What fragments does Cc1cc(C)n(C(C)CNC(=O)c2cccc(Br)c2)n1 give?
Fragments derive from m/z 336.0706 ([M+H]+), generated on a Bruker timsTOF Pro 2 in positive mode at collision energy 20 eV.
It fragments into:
- MEDIUM [5-30%]: 97.0763 [C5H9N2+], 182.9447 [C7H4BrO+]
- LARGE [above 30% of base peak]: 240.0028 [C10H11BrNO+], 336.0716 [C15H19BrN3O+]
